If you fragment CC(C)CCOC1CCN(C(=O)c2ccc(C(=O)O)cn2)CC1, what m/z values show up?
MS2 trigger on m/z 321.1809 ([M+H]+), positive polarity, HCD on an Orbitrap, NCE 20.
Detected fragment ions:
strong (>30%): 233.0921 [C12H13N2O3+]
medium (5-30%): 141.1381 179.0448 [C8H7N2O3+] 321.1800 [C17H25N2O4+]
weak (<5%): 67.0538 [C5H7+] 168.0287
